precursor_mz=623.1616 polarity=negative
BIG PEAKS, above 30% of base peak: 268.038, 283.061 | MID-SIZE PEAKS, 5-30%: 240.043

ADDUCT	[M+HCOO]-
FORMULA	C27H30O14
FRAGMENTS	283.061 C16H11O5-; 268.038 C15H8O5-; 240.043 C14H8O4-
CLASS	Phenylpropanoids and polyketides > Isoflavonoids
NAME	6''-O-xylosyl-glycitin
SMILES	COc1cc2c(=O)c(-c3ccc(O)cc3)coc2cc1OC1OC(COC2OCC(O)C(O)C2O)C(O)C(O)C1O
INSTRUMENT	Orbitrap ID-X
COLLISION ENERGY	merged NCE 15/20/60
